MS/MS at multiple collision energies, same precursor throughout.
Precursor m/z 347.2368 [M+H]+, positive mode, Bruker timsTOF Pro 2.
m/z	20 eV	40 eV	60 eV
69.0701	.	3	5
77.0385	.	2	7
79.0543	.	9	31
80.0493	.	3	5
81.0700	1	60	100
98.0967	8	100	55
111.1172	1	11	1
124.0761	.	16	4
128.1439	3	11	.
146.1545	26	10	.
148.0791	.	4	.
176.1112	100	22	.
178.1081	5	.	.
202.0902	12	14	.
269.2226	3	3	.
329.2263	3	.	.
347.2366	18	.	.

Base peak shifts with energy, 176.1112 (C8H18NOS+) first, then 81.0700 (C6H9+) at the top of the ramp.
1. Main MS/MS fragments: 202.0902 C9H16NO2S+; 176.1112 C8H18NOS+; 146.1545 C8H20NO+; 128.1439 C8H18N+; 124.0761 C7H10NO+; 111.1172 C8H15+; 98.0967 C6H12N+; 81.0700 C6H9+
2. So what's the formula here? C17H34N2O3S
3. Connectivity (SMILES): CCS(=O)C1CCCCC1NC(=O)NCC(C)(C)C(O)C(C)C
4. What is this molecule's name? 1-[2-(ethanesulfinyl)cyclohexyl]-3-(3-hydroxy-2,2,4-trimethylpentyl)urea
